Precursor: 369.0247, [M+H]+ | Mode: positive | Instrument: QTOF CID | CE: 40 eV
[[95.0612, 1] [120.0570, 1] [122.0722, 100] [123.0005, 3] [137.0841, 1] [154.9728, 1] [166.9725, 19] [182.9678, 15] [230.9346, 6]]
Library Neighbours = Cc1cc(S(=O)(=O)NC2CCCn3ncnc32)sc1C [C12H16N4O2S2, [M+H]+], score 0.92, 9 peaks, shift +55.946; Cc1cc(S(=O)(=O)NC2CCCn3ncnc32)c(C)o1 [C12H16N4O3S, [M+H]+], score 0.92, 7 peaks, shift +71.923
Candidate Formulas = C14H13ClN4O2S2 (+1.6 ppm), C18H12Cl2F2O2 (-2.2 ppm), C12H15ClFN2O4PS (+3.1 ppm); 187 CHNOPSFCl formulas within 10 ppm
Formula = C14H13ClN4O2S2
Fragments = 230.9346 C8H4ClO2S2+; 122.0722 C6H8N3+
Rdbe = 10
Smiles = c12ncnn1CCCC2NS(=O)(=O)c1csc2ccc(Cl)cc12
Name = 5-chloro-N-{5H,6H,7H,8H-[1,2,4]triazolo[1,5-a]pyridin-8-yl}-1-benzothiophene-3-sulfonamide
